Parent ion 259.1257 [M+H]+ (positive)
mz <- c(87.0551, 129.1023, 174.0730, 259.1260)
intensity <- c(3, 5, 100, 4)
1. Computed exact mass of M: 258.1180
2. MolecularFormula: C12H16F2N2O2
3. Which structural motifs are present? urea; benzene ring; aryl fluoride
4. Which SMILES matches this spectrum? CC(C)NC(=O)NCCOc1ccc(F)cc1F
5. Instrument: Bruker timsTOF Pro 2
6. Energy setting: 20 eV
7. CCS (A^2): 157.2
